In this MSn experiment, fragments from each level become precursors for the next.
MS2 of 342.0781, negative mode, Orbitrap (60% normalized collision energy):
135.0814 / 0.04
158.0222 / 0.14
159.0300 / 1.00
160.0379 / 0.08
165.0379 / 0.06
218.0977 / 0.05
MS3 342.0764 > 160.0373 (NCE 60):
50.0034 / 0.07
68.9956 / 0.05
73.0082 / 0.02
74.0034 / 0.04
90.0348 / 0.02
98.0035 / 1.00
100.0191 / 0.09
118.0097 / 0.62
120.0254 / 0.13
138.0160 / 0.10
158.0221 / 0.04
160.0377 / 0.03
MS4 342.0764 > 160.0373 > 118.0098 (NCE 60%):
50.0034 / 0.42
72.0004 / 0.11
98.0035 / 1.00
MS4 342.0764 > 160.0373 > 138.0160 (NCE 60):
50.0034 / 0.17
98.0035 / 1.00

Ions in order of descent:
C16H15F3NO2S- -(C9H10O2S)-> C7H5F3N- -(F2H4)-> C7HFN-
C16H15F3NO2S- -(C9H10O2S)-> C7H5F3N- -(FH3)-> C7H2F2N-
Question: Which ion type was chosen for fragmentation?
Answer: [M-H]-
Question: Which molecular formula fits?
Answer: C16H16F3NO2S
Question: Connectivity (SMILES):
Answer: Cc1cc(C)c(S(=O)(=O)Nc2cccc(C(F)(F)F)c2)c(C)c1
Question: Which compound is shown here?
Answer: m-3M3FBS
